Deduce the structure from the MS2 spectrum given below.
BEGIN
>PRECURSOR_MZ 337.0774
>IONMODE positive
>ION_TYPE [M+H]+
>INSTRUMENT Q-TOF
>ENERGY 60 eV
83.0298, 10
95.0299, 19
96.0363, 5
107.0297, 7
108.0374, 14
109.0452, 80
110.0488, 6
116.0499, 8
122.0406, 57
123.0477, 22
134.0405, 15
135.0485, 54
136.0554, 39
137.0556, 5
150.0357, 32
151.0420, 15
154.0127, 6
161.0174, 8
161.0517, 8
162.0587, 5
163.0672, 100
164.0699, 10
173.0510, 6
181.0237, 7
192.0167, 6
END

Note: [M+H]+ assumed; M = 337.0774 - 1.0073 = 336.0701 Da.
Mass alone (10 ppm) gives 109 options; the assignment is C14H13FN4O3S, error +2.6 ppm, RDBE 10.
Explained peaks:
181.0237 C8H6FN2S+, loss of C6H8N2O3
163.0672 C9H8FN2+, loss of C5H6N2O3S
161.0517 C9H6FN2+, loss of C5H8N2O3S
109.0452 C7H6F+, loss of C7H8N4O3S; fluorobenzyl
95.0299 C6H4F+, loss of C8H10N4O3S
Explained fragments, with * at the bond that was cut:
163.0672 *c1nccn1-c1cccc(F)c1
161.0517 *c1nccn1-c1cccc(F)c1
95.0299 *c1cccc(F)c1
Final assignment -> 5-ethyl-3-({[1-(3-fluorophenyl)-1H-imidazol-2-yl]sulfonyl}methyl)-1,2,4-oxadiazole, C14H13FN4O3S, CCc1nc(CS(=O)(=O)c2nccn2-c2cccc(F)c2)no1
